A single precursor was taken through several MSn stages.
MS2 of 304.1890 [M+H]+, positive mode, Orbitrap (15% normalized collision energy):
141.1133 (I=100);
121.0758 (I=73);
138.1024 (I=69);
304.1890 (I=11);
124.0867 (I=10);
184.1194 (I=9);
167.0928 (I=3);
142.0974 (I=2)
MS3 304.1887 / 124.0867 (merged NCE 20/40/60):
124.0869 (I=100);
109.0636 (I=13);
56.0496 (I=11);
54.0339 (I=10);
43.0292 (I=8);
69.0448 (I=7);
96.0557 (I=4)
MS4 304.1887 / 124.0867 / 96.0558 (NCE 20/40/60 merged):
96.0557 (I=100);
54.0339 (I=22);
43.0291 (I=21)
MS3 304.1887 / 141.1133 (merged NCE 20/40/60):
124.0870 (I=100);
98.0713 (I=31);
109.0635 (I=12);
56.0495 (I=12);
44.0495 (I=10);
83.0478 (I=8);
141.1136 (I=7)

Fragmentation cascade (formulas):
C14H22N7O+, minus C8H12N4O gives C6H10N3+, minus C2H4 gives C4H6N3+
C14H22N7O+, minus C8H9N3O gives C6H13N4+
Q: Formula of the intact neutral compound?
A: C14H21N7O
Q: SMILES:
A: CCc1nc(C(C)NC(=O)NC2CCCc3cn[nH]c32)n[nH]1
